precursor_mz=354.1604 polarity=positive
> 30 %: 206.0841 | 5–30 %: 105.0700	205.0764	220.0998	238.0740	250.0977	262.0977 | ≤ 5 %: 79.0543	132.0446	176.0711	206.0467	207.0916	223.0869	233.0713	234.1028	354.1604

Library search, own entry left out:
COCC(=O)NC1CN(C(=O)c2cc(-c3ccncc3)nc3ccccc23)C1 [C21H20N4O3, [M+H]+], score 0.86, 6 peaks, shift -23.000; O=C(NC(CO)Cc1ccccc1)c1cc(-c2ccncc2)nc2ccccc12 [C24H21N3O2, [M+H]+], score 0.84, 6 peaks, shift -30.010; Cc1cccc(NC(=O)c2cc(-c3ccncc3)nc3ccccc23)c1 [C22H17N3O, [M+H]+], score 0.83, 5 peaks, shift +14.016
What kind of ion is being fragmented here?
[M+H]+
Determine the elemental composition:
C23H19N3O
Annotated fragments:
262.0977 C16H12N3O+; 206.0841 C14H10N2+; 205.0764 C14H9N2+
Ontology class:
Organoheterocyclic compounds > Quinolines and derivatives > Quinoline carboxamides
Structure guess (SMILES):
O=C(NCCc1ccccc1)c1cc(-c2cccnc2)nc2ccccc12
Instrument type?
Orbitrap ID-X
CE:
NCE 60
